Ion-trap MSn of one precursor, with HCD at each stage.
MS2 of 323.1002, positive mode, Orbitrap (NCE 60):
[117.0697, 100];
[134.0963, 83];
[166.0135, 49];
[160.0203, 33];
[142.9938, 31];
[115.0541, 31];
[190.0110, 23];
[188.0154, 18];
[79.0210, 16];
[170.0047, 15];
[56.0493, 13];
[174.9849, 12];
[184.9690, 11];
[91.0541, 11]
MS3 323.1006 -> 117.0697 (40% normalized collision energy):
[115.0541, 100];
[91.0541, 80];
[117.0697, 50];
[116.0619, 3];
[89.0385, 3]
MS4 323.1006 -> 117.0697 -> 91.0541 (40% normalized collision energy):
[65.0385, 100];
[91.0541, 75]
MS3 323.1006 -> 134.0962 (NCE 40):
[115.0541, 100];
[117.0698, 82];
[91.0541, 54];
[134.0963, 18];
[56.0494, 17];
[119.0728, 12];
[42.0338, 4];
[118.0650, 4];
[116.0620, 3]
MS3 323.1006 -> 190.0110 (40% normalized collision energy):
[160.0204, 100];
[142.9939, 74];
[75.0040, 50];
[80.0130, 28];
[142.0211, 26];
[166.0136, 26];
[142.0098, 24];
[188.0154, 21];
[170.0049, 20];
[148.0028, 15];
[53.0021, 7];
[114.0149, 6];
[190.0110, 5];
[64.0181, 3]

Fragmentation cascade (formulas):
C16H14F3N2O2+ -(C7H5F3N2O2)-> C9H9+ -(C2H2)-> C7H7+
C16H14F3N2O2+ -(C7H2F3NO2)-> C9H12N+
C16H14F3N2O2+ -(C9H11N)-> C7H3F3NO2+
Q: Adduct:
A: [M+H-H2O]+
Q: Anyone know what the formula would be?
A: C16H15F3N2O3
Q: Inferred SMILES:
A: CC(O)(CNC(=O)c1c[nH]c(=O)c(C(F)(F)F)c1)c1ccccc1
